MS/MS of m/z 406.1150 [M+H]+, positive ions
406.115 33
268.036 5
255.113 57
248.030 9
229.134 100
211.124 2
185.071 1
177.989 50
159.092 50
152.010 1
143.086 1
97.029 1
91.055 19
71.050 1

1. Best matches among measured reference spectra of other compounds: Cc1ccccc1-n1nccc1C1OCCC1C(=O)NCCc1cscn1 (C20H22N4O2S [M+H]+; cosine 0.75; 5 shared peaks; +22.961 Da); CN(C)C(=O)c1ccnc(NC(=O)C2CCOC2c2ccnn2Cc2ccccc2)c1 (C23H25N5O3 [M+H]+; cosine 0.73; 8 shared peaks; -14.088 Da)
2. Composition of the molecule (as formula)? C18H17F2N5O2S
3. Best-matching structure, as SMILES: c1ccccc1Cn1cc(C2OCCC2C(=O)Nc2nnc(C(F)F)s2)cn1
4. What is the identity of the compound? (2S,3S)-2-(1-benzyl-1H-pyrazol-4-yl)-N-[5-(difluoromethyl)-1,3,4-thiadiazol-2-yl]oxolane-3-carboxamide
5. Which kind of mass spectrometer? Bruker timsTOF Pro 2
6. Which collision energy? 20 eV
7. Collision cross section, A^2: 200.4
